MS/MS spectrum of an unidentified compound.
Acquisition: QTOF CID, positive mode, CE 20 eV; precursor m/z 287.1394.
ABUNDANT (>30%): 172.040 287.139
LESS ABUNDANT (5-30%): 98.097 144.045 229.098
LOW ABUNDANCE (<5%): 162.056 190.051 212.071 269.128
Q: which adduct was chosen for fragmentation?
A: [M+H]+
Q: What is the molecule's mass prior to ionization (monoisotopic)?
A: 286.1317
Q: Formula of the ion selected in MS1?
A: C16H19N2O3+
Q: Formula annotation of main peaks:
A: 229.098 C13H13N2O2+, 212.071 C13H10NO2+, 172.040 C10H6NO2+, 144.045 C9H6NO+, 98.097 C6H12N+
Q: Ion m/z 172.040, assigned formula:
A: C10H6NO2+
Q: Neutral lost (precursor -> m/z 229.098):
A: C3H6O
Q: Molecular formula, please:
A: C16H18N2O3
Q: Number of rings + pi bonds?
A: 9
Q: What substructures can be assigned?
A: amide, benzene ring, pyridine, morpholine
Q: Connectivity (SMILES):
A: CC1CN(C(=O)c2cc3ccccc3c(=O)[nH]2)CC(C)O1
Q: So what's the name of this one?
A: 3-(2,6-dimethylmorpholine-4-carbonyl)-1,2-dihydroisoquinolin-1-one
